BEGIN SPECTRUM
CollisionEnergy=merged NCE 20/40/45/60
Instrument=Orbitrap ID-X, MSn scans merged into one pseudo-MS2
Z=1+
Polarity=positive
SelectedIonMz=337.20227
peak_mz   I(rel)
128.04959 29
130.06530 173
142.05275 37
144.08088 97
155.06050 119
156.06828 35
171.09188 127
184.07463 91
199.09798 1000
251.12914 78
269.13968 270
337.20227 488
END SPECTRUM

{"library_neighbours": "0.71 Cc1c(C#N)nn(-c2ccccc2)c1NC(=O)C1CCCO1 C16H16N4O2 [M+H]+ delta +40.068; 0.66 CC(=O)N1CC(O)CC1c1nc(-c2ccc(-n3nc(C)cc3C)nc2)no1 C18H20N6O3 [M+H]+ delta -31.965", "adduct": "[M+H]+", "candidate_formulas": "C20H24N4O (-0.1 ppm), C12H25F5N4O (+0.4 ppm), C12H28N6O3S (+1.9 ppm), C13H21FN10 (+4.5 ppm); 14 CHNOPSFCl formulas within 5 ppm", "formula": "C20H24N4O", "smiles": "CCCc1nc(-c2cc3ccc(C)cc3nc2NC2CCCC2)no1", "name": "N-cyclopentyl-7-methyl-3-(5-propyl-1,2,4-oxadiazol-3-yl)quinolin-2-amine"}
